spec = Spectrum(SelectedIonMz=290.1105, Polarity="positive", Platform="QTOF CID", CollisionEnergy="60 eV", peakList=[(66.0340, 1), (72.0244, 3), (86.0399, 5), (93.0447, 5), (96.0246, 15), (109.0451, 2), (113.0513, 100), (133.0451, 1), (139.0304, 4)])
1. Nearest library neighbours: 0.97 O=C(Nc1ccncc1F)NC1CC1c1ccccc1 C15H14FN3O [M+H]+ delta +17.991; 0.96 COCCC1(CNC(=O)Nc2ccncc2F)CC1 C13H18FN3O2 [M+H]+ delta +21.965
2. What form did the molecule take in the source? [M+H]+
3. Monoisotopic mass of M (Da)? 289.1027
4. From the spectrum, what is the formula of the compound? C15H13F2N3O
5. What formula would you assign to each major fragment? 139.0304 C6H4FN2O+, 113.0513 C5H6FN2+, 96.0246 C5H3FN+, 93.0447 C5H5N2+
6. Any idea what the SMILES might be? c1(NC(=O)NC2CC2c2ccccc2F)ccncc1F
7. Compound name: 3-[2-(2-fluorophenyl)cyclopropyl]-1-(3-fluoropyridin-4-yl)urea
